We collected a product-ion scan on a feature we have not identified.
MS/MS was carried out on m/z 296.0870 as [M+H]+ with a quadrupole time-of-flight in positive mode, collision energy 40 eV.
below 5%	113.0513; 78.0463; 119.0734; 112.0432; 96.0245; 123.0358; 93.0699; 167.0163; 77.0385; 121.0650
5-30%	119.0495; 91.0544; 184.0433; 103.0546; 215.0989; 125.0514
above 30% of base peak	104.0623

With [M+H]+ as the ion type, we get M = 296.0870 - 1.0073 = 295.0797.
formula_candidates=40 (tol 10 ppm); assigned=C13H14FN3O2S; error=+2.2 ppm; rdbe=8
What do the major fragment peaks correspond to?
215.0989 C13H12FN2+, loss of H3NO2S
184.0433 C8H10NO2S+, loss of C5H5FN2
125.0514 C6H6FN2+, loss of C7H9NO2S
119.0734 C8H9N+, loss of C5H6FN2O2S
113.0513 C5H6FN2+, loss of C8H9NO2S
103.0546 C8H7+, loss of C5H8FN3O2S
91.0544 C7H7+, loss of C6H8FN3O2S; benzyl/tropylium
Thus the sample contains (4-{[(3-fluoropyridin-2-yl)amino]methyl}phenyl)methanesulfonamide (C13H14FN3O2S), drawn as NS(=O)(=O)Cc1ccc(CNc2ncccc2F)cc1.
